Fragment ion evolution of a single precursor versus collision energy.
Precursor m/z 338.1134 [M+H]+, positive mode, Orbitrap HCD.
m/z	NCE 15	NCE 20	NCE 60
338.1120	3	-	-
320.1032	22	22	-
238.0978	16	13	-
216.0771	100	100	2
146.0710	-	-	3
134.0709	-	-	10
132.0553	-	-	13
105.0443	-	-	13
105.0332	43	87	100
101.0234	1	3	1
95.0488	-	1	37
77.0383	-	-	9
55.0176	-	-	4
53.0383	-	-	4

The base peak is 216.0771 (C11H10N3O2+) when the collision energy is low and 105.0332 (C7H5O+) when it is high.
Assigned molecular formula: C18H15N3O4. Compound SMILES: O=C(O)CCC(=O)Nc1ccc2c(cnn2C(=O)c2ccccc2)c1.
